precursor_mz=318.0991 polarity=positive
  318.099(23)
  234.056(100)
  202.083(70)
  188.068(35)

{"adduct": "[M+H]+", "candidate_formulas": "C14H20FNO2S2 (-0.4 ppm), C12H14F3N5S (-1.2 ppm), C15H16N3O3P (-3.5 ppm), C8H18Cl2FN7O (-4.9 ppm); 29 CHNOPSFCl formulas within 5 ppm", "formula": "C12H14F3N5S", "rdbe": "7", "smiles": "Cn1nnnc1SCCNCc1ccccc1C(F)(F)F", "instrument": "Orbitrap ID-X", "collision_energy": "20% (normalized)"}
